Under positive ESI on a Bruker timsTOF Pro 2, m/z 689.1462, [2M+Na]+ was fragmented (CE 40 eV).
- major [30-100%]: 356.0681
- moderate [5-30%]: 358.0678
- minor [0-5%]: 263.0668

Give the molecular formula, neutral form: C15H15N3O4S. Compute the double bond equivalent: 10.
